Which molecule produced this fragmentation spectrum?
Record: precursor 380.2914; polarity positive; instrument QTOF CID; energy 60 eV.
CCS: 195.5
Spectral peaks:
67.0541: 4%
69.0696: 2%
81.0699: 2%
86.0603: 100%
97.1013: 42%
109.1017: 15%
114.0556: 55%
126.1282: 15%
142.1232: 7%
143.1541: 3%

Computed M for [M+H]+: 380.2914 - 1.0073 = 379.2841
A 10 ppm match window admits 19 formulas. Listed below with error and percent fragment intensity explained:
C21H37N3O3 +1.7 ppm, 100%
C15H38N7O2P +4.4 ppm, 100%
C14H34FN9O2 +5.7 ppm, 100%
Tie-break: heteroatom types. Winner C21H37N3O3 (+1.7 ppm, RDBE 5); runner-up C15H38N7O2P needs more element kinds.
Can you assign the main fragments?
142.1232 C8H16NO+, loss of C13H22N2O2
126.1282 C8H16N+, loss of C13H22N2O3
114.0556 C5H8NO2+, loss of C16H30N2O
109.1017 C8H13+, loss of C13H25N3O3
97.1013 C7H13+, loss of C14H25N3O3
86.0603 C4H8NO+, loss of C17H30N2O2
67.0541 C5H7+, loss of C16H31N3O3
The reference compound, CC1CCC(C(=O)NCC2CCC(CNC(=O)CN(C)C(C)=O)CC2)CC1, has the formula C21H37N3O3.
